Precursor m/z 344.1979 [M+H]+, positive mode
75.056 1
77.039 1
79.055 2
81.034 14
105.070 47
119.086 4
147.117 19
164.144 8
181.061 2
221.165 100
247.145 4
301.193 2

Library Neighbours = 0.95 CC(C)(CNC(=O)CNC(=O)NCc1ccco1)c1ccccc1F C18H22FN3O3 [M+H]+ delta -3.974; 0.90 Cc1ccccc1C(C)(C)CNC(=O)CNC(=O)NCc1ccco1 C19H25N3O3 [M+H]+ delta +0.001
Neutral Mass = 343.1896
Formula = C19H25N3O3
Fragments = 247.145 C14H19N2O2+; 221.165 C13H21N2O+; 164.144 C11H18N+; 147.117 C11H15+; 81.034 C5H5O+
Smiles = Cc1cccc(C(C)(C)CNC(=O)CNC(=O)NCc2ccco2)c1
Instrument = Bruker timsTOF Pro 2
Collision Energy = 20/40/60 eV combined
Ccs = 188.7
